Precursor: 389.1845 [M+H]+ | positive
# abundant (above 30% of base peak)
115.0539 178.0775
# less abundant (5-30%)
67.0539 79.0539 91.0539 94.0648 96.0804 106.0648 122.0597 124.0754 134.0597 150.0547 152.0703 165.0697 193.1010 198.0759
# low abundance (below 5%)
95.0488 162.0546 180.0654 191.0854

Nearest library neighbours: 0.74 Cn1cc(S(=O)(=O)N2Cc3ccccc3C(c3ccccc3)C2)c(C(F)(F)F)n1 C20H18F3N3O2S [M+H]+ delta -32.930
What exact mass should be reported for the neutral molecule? 388.1787
Which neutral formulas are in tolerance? C21H28ClF3O (-2.2 ppm), C16H25F5N2O3 (-3.4 ppm), C24H24N2O3 (-3.8 ppm), C20H28N4S2 (+4.3 ppm), C12H30ClN6O4P (+4.5 ppm); 49 CHNOPSFCl formulas within 5 ppm
Molecular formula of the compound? C24H24N2O3
Key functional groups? amide, benzene ring
Inferred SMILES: O=C(c1coc(C2CCOCC2)n1)N1Cc2ccccc2C(c2ccccc2)C1
MS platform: Orbitrap ID-X
Which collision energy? NCE 60
